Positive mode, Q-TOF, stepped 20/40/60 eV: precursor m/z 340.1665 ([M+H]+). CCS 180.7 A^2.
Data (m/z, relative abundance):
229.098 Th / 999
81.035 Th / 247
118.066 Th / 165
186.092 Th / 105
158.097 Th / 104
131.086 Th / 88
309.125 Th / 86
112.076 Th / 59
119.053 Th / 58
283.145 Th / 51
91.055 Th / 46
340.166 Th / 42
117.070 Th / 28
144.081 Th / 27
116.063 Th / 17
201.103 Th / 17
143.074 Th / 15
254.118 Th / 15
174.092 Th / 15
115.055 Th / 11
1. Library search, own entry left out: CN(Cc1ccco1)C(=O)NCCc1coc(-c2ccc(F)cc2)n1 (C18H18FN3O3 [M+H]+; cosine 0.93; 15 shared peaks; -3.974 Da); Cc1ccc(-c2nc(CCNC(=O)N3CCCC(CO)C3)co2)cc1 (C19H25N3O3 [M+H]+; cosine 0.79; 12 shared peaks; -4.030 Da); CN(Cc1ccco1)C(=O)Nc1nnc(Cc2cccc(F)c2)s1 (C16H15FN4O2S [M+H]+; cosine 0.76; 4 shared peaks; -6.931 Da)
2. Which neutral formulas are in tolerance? C19H21N3O3 (+2.7 ppm), C13H23F2N3O5 (-4.0 ppm), C19H21F4N (-5.3 ppm), C14H30ClN3S2 (+6.7 ppm); 45 CHNOPSFCl formulas within 10 ppm
3. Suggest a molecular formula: C19H21N3O3
4. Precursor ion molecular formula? C19H22N3O3+
5. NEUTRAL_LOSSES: CH5N (methylamine) to 309.125
6. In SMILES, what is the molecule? Cc1ccc(-c2nc(CCNC(=O)N(C)Cc3ccco3)co2)cc1
